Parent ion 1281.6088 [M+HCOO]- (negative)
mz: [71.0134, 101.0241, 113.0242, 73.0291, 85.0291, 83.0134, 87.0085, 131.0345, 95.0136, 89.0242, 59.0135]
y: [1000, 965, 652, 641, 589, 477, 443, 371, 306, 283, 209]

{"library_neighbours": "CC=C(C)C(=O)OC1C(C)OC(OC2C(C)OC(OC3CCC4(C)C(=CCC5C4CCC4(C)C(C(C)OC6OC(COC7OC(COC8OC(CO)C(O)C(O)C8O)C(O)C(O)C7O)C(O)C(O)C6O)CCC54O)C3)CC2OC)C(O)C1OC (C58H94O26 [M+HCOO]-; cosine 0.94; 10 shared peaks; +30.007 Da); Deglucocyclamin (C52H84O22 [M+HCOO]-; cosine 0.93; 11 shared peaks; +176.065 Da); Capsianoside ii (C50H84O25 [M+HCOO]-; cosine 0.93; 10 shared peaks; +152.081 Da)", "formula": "C59H96O27", "fragments": "113.0242 C5H5O3-, 101.0241 C4H5O3-, 71.0134 C3H3O2-", "diagnostic_ions": "113.0242 = hexuronic-acid or hexose ring fragment; 59.0135 = acetate or sugar cross-ring ion", "class": "Terpene glycosides", "np_class": "Terpenoids > Triterpenoids > Oleanane triterpenoids", "smiles": "OC1C(OC2C(OC3C(O)C(C(=O)O)OC(OC4CCC5(C)C(CCC6(C)C5CCC57OCC8(CCC(C)(C)CC85)C(O)CC67C)C4(C)C)C3OC3OC(CO)C(OC4OCC(O)C(O)C4O)C(O)C3O)OC(CO)C(O)C2O)OC(C)C(O)C1O", "name": "Primulic acid 2", "reported_from": "Primula veris", "instrument": "Orbitrap ID-X", "collision_energy": "NCE 15/20/60 merged"}
